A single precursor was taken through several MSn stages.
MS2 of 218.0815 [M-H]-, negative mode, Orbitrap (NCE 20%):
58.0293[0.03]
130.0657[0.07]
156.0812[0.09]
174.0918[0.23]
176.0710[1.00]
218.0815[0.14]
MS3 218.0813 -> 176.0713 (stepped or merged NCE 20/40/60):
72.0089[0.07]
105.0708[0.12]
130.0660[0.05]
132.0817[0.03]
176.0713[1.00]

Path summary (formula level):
C12H12NO3- -(C2H2O)-> C10H10NO2-
What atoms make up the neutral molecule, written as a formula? C12H13NO3. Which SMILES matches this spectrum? CC(=O)N1Cc2ccccc2CC1C(=O)O.
